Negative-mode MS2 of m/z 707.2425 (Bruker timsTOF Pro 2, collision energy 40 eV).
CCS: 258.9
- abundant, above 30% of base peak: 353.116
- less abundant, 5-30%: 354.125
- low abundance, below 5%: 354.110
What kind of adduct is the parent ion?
[2M-H]-
Neutral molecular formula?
C19H19ClN4O
Known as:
2-{[1-(5-chloropyridine-2-carbonyl)piperidin-4-yl]methyl}-1H-1,3-benzodiazole
Structure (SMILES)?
O=C(c1ccc(Cl)cn1)N1CCC(Cc2nc3ccccc3[nH]2)CC1
